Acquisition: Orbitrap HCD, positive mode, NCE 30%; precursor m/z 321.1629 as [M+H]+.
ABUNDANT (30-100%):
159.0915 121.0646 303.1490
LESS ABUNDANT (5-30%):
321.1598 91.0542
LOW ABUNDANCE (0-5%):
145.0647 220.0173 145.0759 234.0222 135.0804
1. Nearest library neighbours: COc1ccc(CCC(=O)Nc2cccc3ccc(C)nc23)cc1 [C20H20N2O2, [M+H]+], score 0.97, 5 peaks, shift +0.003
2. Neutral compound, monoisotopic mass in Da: 320.1558
3. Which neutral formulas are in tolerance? C17H24N2O2S (-0.7 ppm), C15H18F2N6 (-1.5 ppm), C12H24F4N2OS (+3.4 ppm), C19H25ClO2 (+4.1 ppm), C14H25FN2O3S (-4.3 ppm); 15 CHNOPSFCl formulas within 5 ppm
4. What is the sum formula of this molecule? C17H24N2O2S
